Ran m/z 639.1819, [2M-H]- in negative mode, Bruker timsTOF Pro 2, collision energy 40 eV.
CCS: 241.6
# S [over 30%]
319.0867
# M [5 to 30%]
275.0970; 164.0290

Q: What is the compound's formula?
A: C14H16N4O3S
Q: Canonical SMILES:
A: Cn1cc(-c2nc(C(=O)N3CCCC(C(=O)O)C3)cs2)cn1
Q: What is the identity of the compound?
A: 1-[2-(1-methyl-1H-pyrazol-4-yl)-1,3-thiazole-4-carbonyl]piperidine-3-carboxylic acid
